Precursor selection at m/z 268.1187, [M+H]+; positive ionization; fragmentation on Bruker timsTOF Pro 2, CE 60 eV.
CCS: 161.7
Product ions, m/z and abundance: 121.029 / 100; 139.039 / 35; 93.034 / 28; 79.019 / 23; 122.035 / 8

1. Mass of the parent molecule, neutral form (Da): 267.1107
2. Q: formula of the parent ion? C13H18NO5+
3. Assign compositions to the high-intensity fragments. 139.039 C7H7O3+; 121.029 C7H5O2+; 93.034 C6H5O+
4. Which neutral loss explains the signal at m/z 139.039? C6H11NO2
5. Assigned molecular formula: C13H17NO5
6. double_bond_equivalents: 6
7. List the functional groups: carboxylic acid; amide; furan
8. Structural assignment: O1CCCC1C(=O)N(C)Cc1cc(C(=O)O)c(C)o1
9. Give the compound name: 2-methyl-5-{[N-methyl-1-(oxolan-2-yl)formamido]methyl}furan-3-carboxylic acid
